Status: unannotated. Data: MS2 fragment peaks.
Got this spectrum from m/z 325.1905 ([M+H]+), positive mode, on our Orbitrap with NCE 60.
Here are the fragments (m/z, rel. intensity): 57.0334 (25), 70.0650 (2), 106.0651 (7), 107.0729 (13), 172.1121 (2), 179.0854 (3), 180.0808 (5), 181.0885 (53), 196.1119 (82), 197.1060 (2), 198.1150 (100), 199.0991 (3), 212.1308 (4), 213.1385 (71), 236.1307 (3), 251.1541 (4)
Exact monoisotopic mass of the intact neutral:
324.1838
Mass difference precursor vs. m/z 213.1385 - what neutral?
C6H8O2
Chemical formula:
C20H24N2O2
Structural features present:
amide, benzene ring
Which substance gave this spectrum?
N-[3,3'-dimethyl-4'-(propionylamino)[1,1'-biphenyl]-4-yl]propanamide
Putative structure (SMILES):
CCC(=O)Nc1ccc(-c2ccc(NC(=O)CC)c(C)c2)cc1C
